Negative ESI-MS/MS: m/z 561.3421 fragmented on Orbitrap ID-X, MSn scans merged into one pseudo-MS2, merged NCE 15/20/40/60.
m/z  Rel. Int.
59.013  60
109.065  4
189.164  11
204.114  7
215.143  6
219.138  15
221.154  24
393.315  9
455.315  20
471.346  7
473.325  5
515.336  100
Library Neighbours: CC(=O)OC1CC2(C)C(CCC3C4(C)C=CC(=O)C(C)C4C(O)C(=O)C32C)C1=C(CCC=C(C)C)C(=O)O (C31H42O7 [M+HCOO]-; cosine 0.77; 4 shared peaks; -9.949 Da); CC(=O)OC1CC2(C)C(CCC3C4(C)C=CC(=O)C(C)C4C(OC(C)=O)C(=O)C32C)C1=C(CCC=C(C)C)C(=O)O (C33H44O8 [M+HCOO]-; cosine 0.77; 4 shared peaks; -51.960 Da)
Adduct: [M+HCOO]-
Formula: C31H48O6
Precursor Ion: C32H49O8-
Fragments: 515.336 C31H47O6-; 455.315 C29H43O4-; 221.154 C14H21O2-; 219.138 C14H19O2-; 59.013 C2H3O2-
Neutral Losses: CH2O2 (formic acid from the adduct) to 515.336
Np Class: Terpenoids > Triterpenoids
Smiles: CC(=O)OC1CC2(C)C(CC(O)C3C4(C)CCC(O)C(C)C4CCC32C)C1=C(CCC=C(C)C)C(=O)O
Name: fusidic acid
Reported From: Escherichia coli
